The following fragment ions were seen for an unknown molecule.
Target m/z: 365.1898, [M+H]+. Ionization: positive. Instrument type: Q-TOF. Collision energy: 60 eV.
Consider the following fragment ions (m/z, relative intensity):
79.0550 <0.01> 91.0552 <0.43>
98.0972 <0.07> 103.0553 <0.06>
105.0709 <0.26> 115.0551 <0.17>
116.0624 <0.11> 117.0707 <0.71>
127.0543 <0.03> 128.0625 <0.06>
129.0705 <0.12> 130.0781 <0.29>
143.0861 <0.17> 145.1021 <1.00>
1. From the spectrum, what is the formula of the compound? C19H28N2O3S
2. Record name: N-{[1-(2-methyl-1,2,3,4-tetrahydronaphthalene-2-carbonyl)piperidin-4-yl]methyl}methanesulfonamide
3. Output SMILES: C1CC(C)(C(=O)N2CCC(CNS(C)(=O)=O)CC2)Cc2ccccc21
